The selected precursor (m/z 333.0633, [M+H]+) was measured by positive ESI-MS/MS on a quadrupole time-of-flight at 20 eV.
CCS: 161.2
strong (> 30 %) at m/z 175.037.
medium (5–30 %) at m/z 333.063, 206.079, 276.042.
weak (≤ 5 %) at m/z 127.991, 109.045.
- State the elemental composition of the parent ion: C12H12F3N4O2S+
- State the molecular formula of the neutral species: C12H11F3N4O2S
- Groups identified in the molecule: urea; benzene ring; trifluoromethyl
- Compound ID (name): 1-methyl-3-(1,3,4-thiadiazol-2-yl)-1-{[2-(trifluoromethoxy)phenyl]methyl}urea
- SMILES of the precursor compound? CN(Cc1ccccc1OC(F)(F)F)C(=O)Nc1nncs1
